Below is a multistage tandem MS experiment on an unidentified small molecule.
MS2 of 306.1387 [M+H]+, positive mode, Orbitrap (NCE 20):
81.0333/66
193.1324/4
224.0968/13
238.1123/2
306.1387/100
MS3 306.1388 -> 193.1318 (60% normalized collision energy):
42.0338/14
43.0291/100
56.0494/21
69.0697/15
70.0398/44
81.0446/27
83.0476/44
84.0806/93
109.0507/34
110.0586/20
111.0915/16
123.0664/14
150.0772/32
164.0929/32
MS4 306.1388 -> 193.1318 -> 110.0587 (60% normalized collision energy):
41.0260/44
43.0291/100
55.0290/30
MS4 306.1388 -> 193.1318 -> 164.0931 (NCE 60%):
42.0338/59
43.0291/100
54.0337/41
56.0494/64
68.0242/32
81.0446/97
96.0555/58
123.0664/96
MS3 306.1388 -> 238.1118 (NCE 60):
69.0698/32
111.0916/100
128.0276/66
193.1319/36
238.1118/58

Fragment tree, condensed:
C14H20N5OS+ -(C5H5OS)-> C9H15N5+ -(C5H9N)-> C4H6N4+
C14H20N5OS+ -(C5H5OS)-> C9H15N5+ -(C2H5)-> C7H10N5+
C14H20N5OS+ -(C4H4O)-> C10H16N5S+
Chemical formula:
C14H19N5OS
Which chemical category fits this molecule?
Triazines / Aminotriazines
Annotation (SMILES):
Nc1nc(CSCc2ccco2)nc(N2CCCCC2)n1
